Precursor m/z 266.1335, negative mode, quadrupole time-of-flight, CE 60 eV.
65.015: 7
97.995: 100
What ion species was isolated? [M-H]-
Which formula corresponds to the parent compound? C13H21N3OS
Fragment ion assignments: 97.995 C3H2N2S-, 65.015 C3HN2-
In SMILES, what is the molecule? CC(C)c1cnc(NC(=O)NC2(C)CCCC2)s1
Identify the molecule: 1-(1-methylcyclopentyl)-3-[5-(propan-2-yl)-1,3-thiazol-2-yl]urea
